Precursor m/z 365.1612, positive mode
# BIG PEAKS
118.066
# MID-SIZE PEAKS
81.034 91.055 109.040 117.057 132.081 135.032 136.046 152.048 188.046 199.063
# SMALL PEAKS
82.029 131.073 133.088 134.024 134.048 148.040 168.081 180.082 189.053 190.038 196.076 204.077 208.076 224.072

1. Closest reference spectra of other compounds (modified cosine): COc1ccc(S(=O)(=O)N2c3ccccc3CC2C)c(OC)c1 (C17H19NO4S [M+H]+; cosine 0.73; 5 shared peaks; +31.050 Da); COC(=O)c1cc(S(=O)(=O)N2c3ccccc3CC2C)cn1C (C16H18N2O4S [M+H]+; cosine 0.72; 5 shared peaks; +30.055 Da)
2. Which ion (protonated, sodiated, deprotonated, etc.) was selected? [M+H]+
3. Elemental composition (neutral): C20H20N4O3
4. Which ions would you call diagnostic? 91.055 = benzyl/tropylium
5. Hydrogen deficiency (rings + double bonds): 13
6. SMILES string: COc1cnc(NC(=O)c2occc2CN2c3ccccc3CC2C)cn1
7. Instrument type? Bruker timsTOF Pro 2
8. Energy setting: 60 eV
9. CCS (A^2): 189.3
